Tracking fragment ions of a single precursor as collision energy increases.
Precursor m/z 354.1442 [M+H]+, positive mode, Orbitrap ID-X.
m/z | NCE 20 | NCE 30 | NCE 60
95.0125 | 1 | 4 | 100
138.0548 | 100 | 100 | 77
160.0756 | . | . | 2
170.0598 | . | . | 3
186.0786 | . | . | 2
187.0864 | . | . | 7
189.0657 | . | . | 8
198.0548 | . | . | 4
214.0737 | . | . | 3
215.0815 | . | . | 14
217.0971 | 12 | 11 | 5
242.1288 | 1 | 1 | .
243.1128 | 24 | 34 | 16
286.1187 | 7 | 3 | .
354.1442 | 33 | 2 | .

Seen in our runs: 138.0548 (C7H8NO2+) tops the low-energy scan, 95.0125 (C5H3O2+) tops the high-energy scan.
{"fragments": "243.1128 C14H15N2O2+; 217.0971 C12H13N2O2+; 215.0815 C12H11N2O2+; 138.0548 C7H8NO2+; 95.0125 C5H3O2+", "formula": "C19H19N3O4", "smiles": "CCOc1ccc(-c2ccc(=O)n(CCNC(=O)c3ccco3)n2)cc1"}
